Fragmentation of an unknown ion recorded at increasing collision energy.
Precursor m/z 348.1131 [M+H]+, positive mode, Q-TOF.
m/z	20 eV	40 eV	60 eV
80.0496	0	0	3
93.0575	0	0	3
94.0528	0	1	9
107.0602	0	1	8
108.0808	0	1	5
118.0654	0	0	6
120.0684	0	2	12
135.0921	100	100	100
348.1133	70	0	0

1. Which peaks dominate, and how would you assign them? 135.0921 C8H11N2+, 120.0684 C7H8N2+
2. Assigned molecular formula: C15H17N5O3S
3. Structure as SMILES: O=c1[nH]c2ccc(S(=O)(=O)NCc3cn4c(n3)CCCC4)cc2[nH]1
4. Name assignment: N-({5H,6H,7H,8H-imidazo[1,2-a]pyridin-2-yl}methyl)-2-oxo-2,3-dihydro-1H-1,3-benzodiazole-5-sulfonamide
